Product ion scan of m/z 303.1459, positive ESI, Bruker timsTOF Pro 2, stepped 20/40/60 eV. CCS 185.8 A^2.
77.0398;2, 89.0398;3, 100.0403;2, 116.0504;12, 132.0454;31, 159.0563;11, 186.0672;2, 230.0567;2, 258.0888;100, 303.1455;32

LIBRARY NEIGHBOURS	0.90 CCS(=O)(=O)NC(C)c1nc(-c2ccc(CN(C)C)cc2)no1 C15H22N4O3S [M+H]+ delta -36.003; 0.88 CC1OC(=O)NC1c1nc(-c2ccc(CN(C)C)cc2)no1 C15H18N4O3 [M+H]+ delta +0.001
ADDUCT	[M+H]+
FORMULA	C15H18N4O3
PRECURSOR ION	C15H19N4O3+
FRAGMENTS	258.0888 C13H12N3O3+, 159.0563 C9H7N2O+, 116.0504 C8H6N+
GROUPS	tertiary amine, carbamate, benzene ring
SMILES	CN(C)Cc1ccc(-c2noc(C3CCOC(=O)N3)n2)cc1
